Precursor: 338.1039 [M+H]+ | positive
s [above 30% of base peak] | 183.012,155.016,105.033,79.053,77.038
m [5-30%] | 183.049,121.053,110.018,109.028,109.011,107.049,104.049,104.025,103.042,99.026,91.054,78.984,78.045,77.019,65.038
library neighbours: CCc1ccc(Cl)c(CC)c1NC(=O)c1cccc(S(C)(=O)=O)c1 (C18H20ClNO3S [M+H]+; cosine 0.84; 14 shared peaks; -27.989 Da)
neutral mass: 337.0959
formula: C14H18F3NO3S
diagnostic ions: 105.033 = benzoyl; 77.038 = phenyl
rdbe: 5
smiles: CC(C)(C)C(NC(=O)c1cccc(S(C)(=O)=O)c1)C(F)(F)F
instrument: Bruker timsTOF Pro 2
collision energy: 60 eV
ccs: 176.6
